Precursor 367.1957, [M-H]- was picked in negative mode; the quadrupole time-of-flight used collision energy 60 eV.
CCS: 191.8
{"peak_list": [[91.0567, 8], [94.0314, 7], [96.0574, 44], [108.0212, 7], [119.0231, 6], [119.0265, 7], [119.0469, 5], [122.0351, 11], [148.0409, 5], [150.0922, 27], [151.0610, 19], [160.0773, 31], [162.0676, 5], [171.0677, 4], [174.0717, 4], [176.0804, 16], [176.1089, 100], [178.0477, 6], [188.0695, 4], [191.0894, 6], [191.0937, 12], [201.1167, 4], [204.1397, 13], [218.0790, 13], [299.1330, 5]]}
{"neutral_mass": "368.2024", "candidate_formulas": "C18H26F2N4O2 (+1.6 ppm), C22H34Cl2 (-2.1 ppm), C10H25FN10O4 (-3.9 ppm), C17H36O4S2 (-6.9 ppm); 49 CHNOPSFCl formulas within 10 ppm", "formula": "C18H26F2N4O2", "groups": "amide; lactam; pyrazole", "smiles": "CC1CC(NC(=O)C2CC(F)(F)CCC2(C)C)C(=O)N1c1cnn(C)c1"}
